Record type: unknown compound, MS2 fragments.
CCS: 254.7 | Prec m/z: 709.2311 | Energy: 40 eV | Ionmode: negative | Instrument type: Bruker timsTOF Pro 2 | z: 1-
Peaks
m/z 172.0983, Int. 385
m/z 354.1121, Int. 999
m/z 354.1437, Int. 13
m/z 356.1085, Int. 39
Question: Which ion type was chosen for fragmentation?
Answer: [2M-H]-
Question: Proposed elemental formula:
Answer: C17H22ClNO5
Question: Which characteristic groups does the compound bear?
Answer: carboxylic acid; amide; methoxy; benzene ring; aryl chloride
Question: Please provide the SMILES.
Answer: COc1ccc(Cl)cc1CC(=O)NCC(C(=O)O)C1CCOCC1
